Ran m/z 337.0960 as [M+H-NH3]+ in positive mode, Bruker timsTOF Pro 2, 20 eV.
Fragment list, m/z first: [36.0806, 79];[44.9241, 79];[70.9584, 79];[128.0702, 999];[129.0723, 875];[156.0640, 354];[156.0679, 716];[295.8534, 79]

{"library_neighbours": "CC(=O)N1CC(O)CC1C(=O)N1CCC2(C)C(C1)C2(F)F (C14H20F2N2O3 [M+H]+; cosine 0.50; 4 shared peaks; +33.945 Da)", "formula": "C16H20ClN3O4", "fragments": "156.0679 C10H8N2+; 156.0640 C7H10NO3+; 128.0702 C6H10NO2+", "rdbe": "8", "groups": "amide, alcohol, benzene ring, pyrrolidine, aryl chloride", "smiles": "CC(=O)N1CC(O)CC1C(=O)NC(C)(C(N)=O)c1cccc(Cl)c1"}
